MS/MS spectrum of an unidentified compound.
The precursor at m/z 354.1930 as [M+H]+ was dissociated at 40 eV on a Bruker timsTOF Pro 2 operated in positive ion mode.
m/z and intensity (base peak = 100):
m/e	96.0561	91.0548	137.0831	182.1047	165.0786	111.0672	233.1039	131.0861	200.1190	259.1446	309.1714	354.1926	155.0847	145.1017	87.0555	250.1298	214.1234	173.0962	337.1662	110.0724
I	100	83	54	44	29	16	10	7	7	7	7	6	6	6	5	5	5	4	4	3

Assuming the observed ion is [M+H]+, M is 354.1930 - 1.0073 = 353.1857 Da.
Mass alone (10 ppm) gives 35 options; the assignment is C19H23N5O2, error +1.6 ppm, RDBE 11.
Fragment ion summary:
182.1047 C7H12N5O+, loss of C12H12O
165.0786 C7H9N4O+, loss of C12H15NO
137.0831 C6H9N4+, loss of C13H15NO2
96.0561 C4H6N3+, loss of C15H18N2O2
91.0548 C7H7+, loss of C12H17N5O2; benzyl/tropylium
Structural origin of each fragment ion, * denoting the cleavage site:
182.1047 *N1Cc2nnc(C)n2CC1C(N)=O
137.0831 *C1Cn2c(C)nnc2CN1*
91.0548 *C(*)c1ccccc1
Matched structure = 3-methyl-7-[2-(3-phenylcyclobutyl)acetyl]-5H,6H,7H,8H-[1,2,4]triazolo[4,3-a]pyrazine-6-carboxamide, C19H23N5O2, c1ccccc1C1CC(CC(=O)N2Cc3nnc(C)n3CC2C(N)=O)C1
